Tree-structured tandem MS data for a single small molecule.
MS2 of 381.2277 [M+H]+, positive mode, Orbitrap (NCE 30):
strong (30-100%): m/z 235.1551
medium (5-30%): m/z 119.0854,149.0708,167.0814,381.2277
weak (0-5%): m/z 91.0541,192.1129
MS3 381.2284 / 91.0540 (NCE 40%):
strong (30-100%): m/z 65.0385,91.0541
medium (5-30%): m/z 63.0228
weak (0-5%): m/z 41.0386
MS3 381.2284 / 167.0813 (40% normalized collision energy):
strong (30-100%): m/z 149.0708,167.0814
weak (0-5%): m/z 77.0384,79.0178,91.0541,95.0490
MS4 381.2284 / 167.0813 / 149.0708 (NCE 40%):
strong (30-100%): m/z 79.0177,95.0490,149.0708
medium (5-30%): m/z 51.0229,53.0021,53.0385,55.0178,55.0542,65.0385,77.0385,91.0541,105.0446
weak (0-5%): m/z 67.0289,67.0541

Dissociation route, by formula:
C22H29N4O2+, minus C15H22N4O2 gives C7H7+
{"formula": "C22H28N4O2", "smiles": "CCC(C(=O)N1CCN(C(=O)c2cc3n(n2)CCCC3)CC1)c1ccccc1"}
